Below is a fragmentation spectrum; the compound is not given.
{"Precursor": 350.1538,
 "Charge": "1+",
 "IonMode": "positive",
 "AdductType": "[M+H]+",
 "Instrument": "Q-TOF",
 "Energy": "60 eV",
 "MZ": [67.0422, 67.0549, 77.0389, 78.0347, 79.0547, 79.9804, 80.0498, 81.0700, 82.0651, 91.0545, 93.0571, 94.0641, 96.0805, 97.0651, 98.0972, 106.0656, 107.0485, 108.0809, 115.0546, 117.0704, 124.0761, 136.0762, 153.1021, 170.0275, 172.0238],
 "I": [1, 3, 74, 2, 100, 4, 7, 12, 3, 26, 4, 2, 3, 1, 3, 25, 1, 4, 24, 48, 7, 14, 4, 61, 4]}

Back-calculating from [M+H]+, 350.1538 - 1.0073 yields a neutral mass of 349.1465 Da.
Of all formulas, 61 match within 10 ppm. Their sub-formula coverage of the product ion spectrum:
C17H23N3O3S +1.5 ppm, 99%
C12H18F3N7O2 -2.5 ppm, 99%
C13H22F2N5O2P -4.0 ppm, 99%
C11H24N7O2PS +4.4 ppm, 99%
Both C17H23N3O3S and C12H18F3N7O2 annotate the same product ions, yet the formula is C17H23N3O3S (+1.5 ppm, RDBE 8).
Explaining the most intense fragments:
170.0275 C7H8NO2S+, loss of C10H16N2O
136.0762 C8H10NO+, loss of C9H14N2O2S
124.0761 C7H10NO+, loss of C10H14N2O2S
117.0704 C9H9+, loss of C8H15N3O3S
115.0546 C9H7+, loss of C8H17N3O3S
106.0656 C7H8N+, loss of C10H16N2O3S
91.0545 C7H7+, loss of C10H17N3O3S; benzyl/tropylium
79.0547 C6H7+, loss of C11H17N3O3S
77.0389 C6H5+, loss of C11H19N3O3S; phenyl
Best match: CCC(NCc1noc2c1CCCC2)c1cccc(S(N)(=O)=O)c1 [C17H23N3O3S]
